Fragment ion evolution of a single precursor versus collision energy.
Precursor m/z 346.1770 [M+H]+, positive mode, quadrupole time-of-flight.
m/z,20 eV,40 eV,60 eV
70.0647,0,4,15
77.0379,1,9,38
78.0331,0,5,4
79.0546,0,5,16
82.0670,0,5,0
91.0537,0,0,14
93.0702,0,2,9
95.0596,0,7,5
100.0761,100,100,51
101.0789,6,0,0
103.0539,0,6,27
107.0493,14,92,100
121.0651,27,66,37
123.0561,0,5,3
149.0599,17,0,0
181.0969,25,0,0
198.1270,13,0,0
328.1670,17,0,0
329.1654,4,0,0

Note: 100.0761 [C5H10NO+] is the top peak at low CE, replaced by 107.0493 [C7H7O+] once the energy is high.
1. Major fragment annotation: 328.1670 C18H22N3O3+, 198.1270 C14H16N+, 181.0969 C9H13N2O2+, 149.0599 C9H9O2+, 121.0651 C8H9O+, 107.0493 C7H7O+, 103.0539 C8H7+, 100.0761 C5H10NO+
2. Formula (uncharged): C18H23N3O4
3. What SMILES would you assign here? CCc1noc(C2(NC(=O)CCc3ccccc3O)CCOCC2)n1
